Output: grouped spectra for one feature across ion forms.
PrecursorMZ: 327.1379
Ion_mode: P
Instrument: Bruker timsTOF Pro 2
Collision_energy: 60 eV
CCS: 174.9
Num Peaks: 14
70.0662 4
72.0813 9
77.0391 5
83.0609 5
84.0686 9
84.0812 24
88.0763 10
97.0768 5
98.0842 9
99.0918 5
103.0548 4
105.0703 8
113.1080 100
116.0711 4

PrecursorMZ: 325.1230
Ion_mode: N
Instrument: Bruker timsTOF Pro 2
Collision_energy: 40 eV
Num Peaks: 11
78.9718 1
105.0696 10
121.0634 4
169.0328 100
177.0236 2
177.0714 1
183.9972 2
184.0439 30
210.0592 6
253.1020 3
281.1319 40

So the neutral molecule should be 326.1306 from 327.1379 as [M+H]+, 326.1303 from 325.1230 as [M-H]-.
- Neutral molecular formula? C15H22N2O4S
- Fragmentation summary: from the [M-H]- precursor, 281.1319 C14H21N2O2S-, 210.0592 C10H12NO2S-, 184.0439 C8H10NO2S-, 169.0328 C8H9O2S-, 105.0696 C8H9-
- Library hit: 2-[4-(2,5-dimethylbenzenesulfonyl)piperazin-1-yl]propanoic acid
- Structure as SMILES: Cc1ccc(C)cc1S(=O)(=O)N1CCN(C(C)C(=O)O)CC1
